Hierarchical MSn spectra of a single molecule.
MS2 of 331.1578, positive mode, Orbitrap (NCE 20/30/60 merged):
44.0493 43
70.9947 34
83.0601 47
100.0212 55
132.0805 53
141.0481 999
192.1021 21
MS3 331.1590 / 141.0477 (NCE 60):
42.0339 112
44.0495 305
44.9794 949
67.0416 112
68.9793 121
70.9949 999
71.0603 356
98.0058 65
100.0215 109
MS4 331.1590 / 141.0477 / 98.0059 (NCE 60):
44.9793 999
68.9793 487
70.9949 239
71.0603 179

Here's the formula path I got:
C17H23N4OS+, minus C11H14N2O gives C6H9N2S+, minus C2H5N gives C4H4NS+
Adduct	[M+H]+
Formula	C17H22N4OS
Smiles	c1ccc2c(c1)CN(Cc1cnc(N(C)C)s1)C(C(=O)NC)C2
